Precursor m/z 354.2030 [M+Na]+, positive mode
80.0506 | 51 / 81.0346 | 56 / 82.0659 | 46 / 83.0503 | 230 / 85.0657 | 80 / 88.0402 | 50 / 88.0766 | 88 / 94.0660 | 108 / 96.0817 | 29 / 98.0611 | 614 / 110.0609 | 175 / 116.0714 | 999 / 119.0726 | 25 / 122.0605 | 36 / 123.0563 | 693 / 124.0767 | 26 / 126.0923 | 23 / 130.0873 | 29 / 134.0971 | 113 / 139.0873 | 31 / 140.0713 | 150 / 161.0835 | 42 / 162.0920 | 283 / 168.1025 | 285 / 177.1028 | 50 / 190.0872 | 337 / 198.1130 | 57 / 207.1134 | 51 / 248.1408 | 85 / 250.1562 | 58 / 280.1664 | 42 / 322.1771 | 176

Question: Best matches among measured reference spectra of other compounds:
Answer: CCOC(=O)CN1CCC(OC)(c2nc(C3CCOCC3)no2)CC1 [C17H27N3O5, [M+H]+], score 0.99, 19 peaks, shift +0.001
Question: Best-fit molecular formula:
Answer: C20H29NO3
Question: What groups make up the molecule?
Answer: amide, benzene ring
Question: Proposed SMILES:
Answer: CCCC1c2ccccc2CCN1C(=O)CCOC1CCOCC1
Question: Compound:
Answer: 3-(oxan-4-yloxy)-1-(1-propyl-1,2,3,4-tetrahydroisoquinolin-2-yl)propan-1-one
Question: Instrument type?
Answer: Bruker timsTOF Pro 2
Question: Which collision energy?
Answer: 40 eV
Question: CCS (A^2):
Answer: 193.9
